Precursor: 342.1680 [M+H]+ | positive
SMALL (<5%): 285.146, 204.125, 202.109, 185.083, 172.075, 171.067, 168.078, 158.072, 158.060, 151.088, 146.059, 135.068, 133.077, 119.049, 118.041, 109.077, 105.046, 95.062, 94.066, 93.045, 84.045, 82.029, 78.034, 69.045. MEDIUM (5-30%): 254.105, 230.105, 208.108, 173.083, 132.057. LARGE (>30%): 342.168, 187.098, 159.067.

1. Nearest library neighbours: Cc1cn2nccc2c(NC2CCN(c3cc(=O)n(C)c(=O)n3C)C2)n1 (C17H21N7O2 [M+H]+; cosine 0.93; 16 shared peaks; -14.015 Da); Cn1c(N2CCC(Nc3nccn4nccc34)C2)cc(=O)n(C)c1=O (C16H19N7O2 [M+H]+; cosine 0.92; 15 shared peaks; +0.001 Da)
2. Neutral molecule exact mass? 341.1600
3. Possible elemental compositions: C16H19N7O2 (+2.1 ppm), C8H20F5N7O2 (+2.5 ppm), C10H21F2N7O4 (-4.6 ppm); 45 CHNOPSFCl formulas within 10 ppm
4. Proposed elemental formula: C16H19N7O2
5. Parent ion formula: C16H20N7O2+
6. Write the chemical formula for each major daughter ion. 208.108 C10H14N3O2+, 187.098 C10H11N4+, 173.083 C9H9N4+, 159.067 C8H7N4+, 132.057 C7H6N3+
7. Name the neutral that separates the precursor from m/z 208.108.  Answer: C6H6N4
8. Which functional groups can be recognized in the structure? pyrrolidine, pyrimidine
9. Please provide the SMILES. Cn1c(N2CCC(Nc3ncnn4cccc34)C2)cc(=O)n(C)c1=O
10. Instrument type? Bruker timsTOF Pro 2
11. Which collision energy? 20/40/60 eV combined
12. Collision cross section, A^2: 180.8
